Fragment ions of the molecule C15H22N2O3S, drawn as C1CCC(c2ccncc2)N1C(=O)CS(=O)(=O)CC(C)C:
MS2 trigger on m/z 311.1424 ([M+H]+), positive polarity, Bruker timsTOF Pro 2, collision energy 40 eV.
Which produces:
|| m/z (Th) || intensity (%) ||
|| 70.066 || 5 ||
|| 92.050 || 3 ||
|| 93.058 || 100 ||
|| 106.066 || 4 ||
|| 120.045 || 3 ||
|| 130.066 || 5 ||
|| 132.082 || 9 ||
|| 147.093 || 20 ||
|| 190.110 || 3 ||
|| 191.118 || 2 ||
|| 311.143 || 2 ||
